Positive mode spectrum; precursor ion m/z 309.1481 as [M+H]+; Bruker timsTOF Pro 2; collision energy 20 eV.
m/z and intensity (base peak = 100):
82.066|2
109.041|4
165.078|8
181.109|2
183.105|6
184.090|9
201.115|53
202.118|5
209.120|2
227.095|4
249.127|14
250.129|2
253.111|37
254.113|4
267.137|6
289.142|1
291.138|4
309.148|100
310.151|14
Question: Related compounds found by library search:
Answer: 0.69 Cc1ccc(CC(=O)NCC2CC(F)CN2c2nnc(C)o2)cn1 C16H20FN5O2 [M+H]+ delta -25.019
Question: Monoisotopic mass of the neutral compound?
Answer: 308.1397
Question: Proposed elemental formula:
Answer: C13H17FN6O2
Question: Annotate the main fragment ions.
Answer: 249.127 C11H14FN6+; 201.115 C8H14FN4O+; 184.090 C8H11FN3O+
Question: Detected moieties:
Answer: amide, pyrrolidine, imidazole
Question: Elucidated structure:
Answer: Cc1nc(C(=O)NCC2CC(F)CN2c2nnc(C)o2)c[nH]1
